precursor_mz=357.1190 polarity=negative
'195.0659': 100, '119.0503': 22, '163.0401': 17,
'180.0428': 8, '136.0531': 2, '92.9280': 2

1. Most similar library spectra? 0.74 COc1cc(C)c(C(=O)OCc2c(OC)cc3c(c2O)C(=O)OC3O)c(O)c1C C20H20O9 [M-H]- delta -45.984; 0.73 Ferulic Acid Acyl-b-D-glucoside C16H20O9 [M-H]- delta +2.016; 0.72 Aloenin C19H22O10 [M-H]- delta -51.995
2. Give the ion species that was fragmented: [M-H]-
3. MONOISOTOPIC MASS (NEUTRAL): 358.1264
4. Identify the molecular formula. C16H22O9
5. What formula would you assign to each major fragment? 195.0659 C10H11O4-; 180.0428 C9H8O4-; 163.0401 C9H7O3-; 119.0503 C8H7O-
6. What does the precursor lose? C6H10O5 (an anhydrohexose) to 195.0659
7. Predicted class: Organooxygen compounds / Carbohydrates and carbohydrate conjugates
8. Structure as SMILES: COc1c(CCC(=O)O)cccc1OC1OC(CO)C(O)C(O)C1O
9. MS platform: Orbitrap ID-X
10. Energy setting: NCE 30
